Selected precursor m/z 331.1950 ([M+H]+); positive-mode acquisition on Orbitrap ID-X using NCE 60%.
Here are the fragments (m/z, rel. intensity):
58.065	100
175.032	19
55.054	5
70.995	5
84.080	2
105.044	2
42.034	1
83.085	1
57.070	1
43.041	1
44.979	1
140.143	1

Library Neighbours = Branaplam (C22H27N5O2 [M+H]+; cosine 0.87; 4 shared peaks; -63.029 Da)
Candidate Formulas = C18H26N4S (-0.3 ppm), C8H24F2N10S (+0.9 ppm), C15H24F2N4O2 (+3.0 ppm); 13 CHNOPSFCl formulas within 5 ppm
Formula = C18H26N4S
Precursor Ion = C18H27N4S+
Diagnostic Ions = 84.080 = tetrahydropyridinium (piperidine type)
Smiles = CC1(C)CC(NCc2csc(-c3ccccn3)n2)CC(C)(C)N1
Name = 2,2,6,6-tetramethyl-N-{[2-(pyridin-2-yl)-1,3-thiazol-4-yl]methyl}piperidin-4-amine
